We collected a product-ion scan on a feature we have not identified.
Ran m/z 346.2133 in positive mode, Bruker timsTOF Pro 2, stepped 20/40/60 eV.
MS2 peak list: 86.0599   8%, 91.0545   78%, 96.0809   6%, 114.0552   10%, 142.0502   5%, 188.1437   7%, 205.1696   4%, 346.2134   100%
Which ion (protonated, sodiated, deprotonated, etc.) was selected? [M+H]+. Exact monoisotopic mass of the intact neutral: 345.2052. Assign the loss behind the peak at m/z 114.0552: C14H20N2O. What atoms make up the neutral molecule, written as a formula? C19H27N3O3. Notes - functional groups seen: amide; lactam; tertiary amine; benzene ring; morpholine; pyrrolidine. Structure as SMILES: CC(NC(=O)CN1CCOCC1=O)C1CCN(Cc2ccccc2)C1. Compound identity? N-[1-(1-benzylpyrrolidin-3-yl)ethyl]-2-(3-oxomorpholin-4-yl)acetamide.
